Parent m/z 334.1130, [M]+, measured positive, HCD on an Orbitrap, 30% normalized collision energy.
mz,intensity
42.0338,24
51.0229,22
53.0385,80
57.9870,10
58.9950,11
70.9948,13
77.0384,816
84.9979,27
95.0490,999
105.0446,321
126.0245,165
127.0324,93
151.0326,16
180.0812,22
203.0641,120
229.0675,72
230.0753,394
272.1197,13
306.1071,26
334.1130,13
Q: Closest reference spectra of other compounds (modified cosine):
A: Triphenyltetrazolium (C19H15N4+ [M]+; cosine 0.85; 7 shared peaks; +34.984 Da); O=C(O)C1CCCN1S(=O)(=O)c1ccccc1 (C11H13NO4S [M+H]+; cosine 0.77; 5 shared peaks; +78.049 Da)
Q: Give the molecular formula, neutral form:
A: C18H16N5S+
Q: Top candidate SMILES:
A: c1(C)sc(-[n+]2nc(-c3ccccc3)nn2-c2ccccc2)nc1C
Q: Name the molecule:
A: Thiazolyl Blue cation
